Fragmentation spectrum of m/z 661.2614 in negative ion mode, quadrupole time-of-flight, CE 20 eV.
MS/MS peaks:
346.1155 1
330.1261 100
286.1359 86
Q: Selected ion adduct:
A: [2M-H]-
Q: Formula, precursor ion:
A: C34H35F2N6O6-
Q: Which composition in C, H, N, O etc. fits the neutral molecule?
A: C17H18FN3O3
Q: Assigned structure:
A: COCc1ncc2c(n1)CCN(C(C(=O)O)c1ccc(F)cc1)C2
